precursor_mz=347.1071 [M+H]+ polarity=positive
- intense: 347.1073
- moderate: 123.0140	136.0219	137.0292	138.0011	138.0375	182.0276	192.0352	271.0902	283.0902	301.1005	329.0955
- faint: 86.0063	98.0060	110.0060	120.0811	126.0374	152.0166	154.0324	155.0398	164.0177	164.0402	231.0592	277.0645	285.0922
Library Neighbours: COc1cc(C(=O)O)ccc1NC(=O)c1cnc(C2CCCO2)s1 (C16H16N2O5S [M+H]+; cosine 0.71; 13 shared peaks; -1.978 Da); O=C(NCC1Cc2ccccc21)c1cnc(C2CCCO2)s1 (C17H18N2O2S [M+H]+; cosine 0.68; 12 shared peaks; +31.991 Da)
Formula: C17H18N2O4S
Fragments: 329.0955 C17H17N2O3S+, 301.1005 C16H17N2O2S+, 283.0902 C16H15N2OS+, 182.0276 C8H8NO2S+, 138.0375 C7H8NS+, 137.0292 C7H7NS+, 136.0219 C7H6NS+, 123.0140 C6H5NS+
Smiles: O=C(NC(Cc1ccccc1)C(=O)O)c1cnc(C2CCCO2)s1
Name: (2R)-2-{[2-(oxolan-2-yl)-1,3-thiazol-5-yl]formamido}-3-phenylpropanoic acid
Instrument: Bruker timsTOF Pro 2
Collision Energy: 20/40/60 eV combined
Ccs: 184.1
